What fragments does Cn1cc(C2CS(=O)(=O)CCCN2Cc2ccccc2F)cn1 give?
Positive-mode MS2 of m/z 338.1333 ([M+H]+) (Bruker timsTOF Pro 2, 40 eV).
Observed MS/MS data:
83.030 : 4; 107.061 : 14 C6H7N2+; 109.045 : 100 C7H6F+; 171.023 : 7; 213.069 : 4 C9H13N2O2S+
Collision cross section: 173.6
